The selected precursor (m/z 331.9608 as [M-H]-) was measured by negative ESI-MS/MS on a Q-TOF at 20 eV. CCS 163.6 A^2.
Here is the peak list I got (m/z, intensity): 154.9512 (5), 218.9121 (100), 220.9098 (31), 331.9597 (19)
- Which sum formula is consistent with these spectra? C11H12BrNO4S
- Structure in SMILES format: O=C(O)C1CCCN1S(=O)(=O)c1ccc(Br)cc1
- Substance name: 1-(4-bromobenzenesulfonyl)pyrrolidine-2-carboxylic acid
